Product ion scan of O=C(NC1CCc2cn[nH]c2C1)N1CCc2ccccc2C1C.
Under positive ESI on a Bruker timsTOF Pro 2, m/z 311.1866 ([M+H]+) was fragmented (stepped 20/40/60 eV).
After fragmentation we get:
91.0551 14 "C7H7+"
94.0661 7 "C6H8N+"
116.0629 4 "C9H8+"
121.0768 66 "C7H9N2+"
131.0863 37 "C10H11+"
148.1131 100 "C10H14N+"
174.0920 6 "C11H12NO+"
311.1875 7 "C18H23N4O+"
